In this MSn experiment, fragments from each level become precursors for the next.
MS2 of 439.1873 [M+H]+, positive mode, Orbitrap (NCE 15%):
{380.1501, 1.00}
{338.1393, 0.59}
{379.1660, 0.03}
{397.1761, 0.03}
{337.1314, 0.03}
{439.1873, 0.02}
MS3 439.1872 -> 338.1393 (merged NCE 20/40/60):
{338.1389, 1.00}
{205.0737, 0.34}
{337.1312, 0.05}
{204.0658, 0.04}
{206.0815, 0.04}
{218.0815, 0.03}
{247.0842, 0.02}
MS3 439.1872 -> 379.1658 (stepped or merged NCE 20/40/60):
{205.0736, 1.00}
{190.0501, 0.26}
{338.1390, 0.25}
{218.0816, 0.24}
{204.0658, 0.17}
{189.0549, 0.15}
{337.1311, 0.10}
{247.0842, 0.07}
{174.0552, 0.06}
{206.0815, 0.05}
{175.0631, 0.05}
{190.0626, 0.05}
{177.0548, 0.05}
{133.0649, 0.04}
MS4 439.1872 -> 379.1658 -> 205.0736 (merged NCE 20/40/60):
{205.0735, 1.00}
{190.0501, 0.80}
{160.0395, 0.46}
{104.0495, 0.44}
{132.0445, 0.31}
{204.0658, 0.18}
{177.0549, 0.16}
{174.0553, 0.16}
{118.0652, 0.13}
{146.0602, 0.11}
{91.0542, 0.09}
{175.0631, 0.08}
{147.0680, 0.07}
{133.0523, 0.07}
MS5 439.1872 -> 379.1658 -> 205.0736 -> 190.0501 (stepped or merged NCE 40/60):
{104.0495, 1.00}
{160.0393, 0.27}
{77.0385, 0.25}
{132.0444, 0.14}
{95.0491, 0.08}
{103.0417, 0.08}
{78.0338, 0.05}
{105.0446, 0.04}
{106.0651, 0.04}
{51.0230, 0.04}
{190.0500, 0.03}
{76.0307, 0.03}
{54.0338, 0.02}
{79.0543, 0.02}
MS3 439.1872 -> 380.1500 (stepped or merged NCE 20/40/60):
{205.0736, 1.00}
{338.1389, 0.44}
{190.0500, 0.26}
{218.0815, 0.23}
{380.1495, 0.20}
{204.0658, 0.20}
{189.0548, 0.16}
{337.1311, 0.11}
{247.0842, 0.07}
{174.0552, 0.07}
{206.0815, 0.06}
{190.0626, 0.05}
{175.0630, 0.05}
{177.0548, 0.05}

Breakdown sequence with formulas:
C24H27N2O6+ -(C4H7NO2)-> C20H20NO4+
C24H27N2O6+ -(C2H4O2)-> C22H23N2O4+ -(C11H12NO)-> C11H11NO3+ -(CH3)-> C10H8NO3+
C24H27N2O6+ -(C2H5NO)-> C22H22NO5+
Question: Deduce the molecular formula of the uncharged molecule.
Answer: C24H26N2O6
Question: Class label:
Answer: Organoheterocyclic compounds > Benzodioxoles
Question: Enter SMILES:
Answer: COc1cc(CC(=CNC(C)=O)N(CC(=O)Cc2ccccc2)C(C)=O)cc2c1OCO2
Question: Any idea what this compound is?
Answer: Brasiliamide A
